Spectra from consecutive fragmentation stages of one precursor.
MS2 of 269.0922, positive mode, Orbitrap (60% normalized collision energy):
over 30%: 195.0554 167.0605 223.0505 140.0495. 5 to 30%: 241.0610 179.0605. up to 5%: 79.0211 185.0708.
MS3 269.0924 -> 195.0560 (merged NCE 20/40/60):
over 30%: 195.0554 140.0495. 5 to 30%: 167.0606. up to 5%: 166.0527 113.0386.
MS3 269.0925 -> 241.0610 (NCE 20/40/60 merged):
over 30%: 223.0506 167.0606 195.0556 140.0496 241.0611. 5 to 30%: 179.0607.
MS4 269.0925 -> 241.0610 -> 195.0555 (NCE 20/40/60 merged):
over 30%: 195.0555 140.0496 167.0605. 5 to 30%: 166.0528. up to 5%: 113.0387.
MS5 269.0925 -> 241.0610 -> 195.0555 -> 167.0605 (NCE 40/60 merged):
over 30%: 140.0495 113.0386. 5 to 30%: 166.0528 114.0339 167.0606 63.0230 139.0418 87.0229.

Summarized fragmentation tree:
C15H13N2O3+ -(C3H6O2)-> C12H7N2O+
C15H13N2O3+ -(C2H4)-> C13H9N2O3+ -(CH2O2)-> C12H7N2O+ -(CO)-> C11H7N2+
{"adduct": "[M+H]+", "formula": "C15H12N2O3", "smiles": "CCOC(=O)c1c[nH]c2c(ccc3cccnc32)c1=O"}
